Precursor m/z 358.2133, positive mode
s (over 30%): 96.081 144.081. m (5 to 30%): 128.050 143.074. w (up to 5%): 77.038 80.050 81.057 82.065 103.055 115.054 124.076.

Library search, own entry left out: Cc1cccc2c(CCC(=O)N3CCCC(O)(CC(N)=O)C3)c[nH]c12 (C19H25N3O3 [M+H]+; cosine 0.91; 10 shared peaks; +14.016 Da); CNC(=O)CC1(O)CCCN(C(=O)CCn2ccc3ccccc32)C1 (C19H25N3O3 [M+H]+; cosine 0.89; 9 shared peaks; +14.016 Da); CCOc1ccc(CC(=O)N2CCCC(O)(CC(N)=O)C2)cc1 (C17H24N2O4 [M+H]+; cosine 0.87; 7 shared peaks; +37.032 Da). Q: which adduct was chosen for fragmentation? [M+H]+. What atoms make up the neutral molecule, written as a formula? C20H27N3O3. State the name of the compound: 2-{3-hydroxy-1-[3-(1-methyl-1H-indol-3-yl)propanoyl]piperidin-3-yl}-N-methylacetamide. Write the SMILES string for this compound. c1cccc2c(CCC(=O)N3CCCC(O)(CC(=O)NC)C3)cn(C)c12. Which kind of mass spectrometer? Bruker timsTOF Pro 2. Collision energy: 60 eV. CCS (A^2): 174.5.
